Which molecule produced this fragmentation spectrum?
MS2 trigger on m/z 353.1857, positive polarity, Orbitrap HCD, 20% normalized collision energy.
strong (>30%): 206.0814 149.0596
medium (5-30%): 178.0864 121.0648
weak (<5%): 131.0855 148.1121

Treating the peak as [M+H]+ leaves a neutral of 353.1857 - 1.0073 = 352.1784 Da.
We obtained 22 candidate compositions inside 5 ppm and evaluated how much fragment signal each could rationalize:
C21H24N2O3 -0.8 ppm, 100%
C15H25N6O2P +2.2 ppm, 54%
C18H25FN2O4 -4.0 ppm, 100%
Parsimony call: C21H24N2O3 (-0.8 ppm, RDBE 11) beats C18H25FN2O4, which covers the fragments equally but needs more heteroatom kinds.
Top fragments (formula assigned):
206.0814 C11H12NO3+, loss of C10H13N
178.0864 C10H12NO2+, loss of C11H13NO
149.0596 C9H9O2+, loss of C12H16N2O
121.0648 C8H9O+, loss of C13H16N2O2
Explained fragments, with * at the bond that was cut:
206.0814 *C(=O)CNC(=O)c1ccccc1OCC
178.0864 *CNC(=O)c1ccccc1OCC
149.0596 *C(=O)c1ccccc1OCC
121.0648 *c1ccccc1OCC
Correct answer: CCOc1ccccc1C(=O)NCC(=O)NC1CC(c2ccccc2)C1 with formula C21H24N2O3
